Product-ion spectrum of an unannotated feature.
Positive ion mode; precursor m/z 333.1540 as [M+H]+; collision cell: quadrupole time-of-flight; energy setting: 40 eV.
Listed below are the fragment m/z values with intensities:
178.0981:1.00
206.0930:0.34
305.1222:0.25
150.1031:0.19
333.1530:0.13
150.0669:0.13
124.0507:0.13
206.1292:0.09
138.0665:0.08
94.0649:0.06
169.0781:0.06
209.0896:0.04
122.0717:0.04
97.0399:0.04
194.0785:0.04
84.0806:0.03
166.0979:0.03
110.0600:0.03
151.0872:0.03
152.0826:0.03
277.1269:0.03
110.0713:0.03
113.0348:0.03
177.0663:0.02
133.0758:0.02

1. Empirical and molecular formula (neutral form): C14H19F3N4O2
2. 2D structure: C(=O)(NCC(F)(F)F)C1CCCN(c2cncc(OCC)n2)C1
